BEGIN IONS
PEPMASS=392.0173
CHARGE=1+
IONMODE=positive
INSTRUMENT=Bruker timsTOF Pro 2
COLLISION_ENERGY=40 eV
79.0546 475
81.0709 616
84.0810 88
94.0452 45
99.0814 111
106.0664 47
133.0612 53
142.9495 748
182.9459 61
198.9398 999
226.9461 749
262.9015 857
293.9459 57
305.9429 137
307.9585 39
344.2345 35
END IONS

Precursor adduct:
[M+H]+
Which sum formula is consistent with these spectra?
C14H18BrNO5S
From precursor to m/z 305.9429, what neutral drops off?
C5H10O
Rings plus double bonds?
6
Assigned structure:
CN(CC1CCCOC1)S(=O)(=O)c1ccc(C(=O)O)cc1Br
Assigned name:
3-bromo-4-{methyl[(oxan-3-yl)methyl]sulfamoyl}benzoic acid
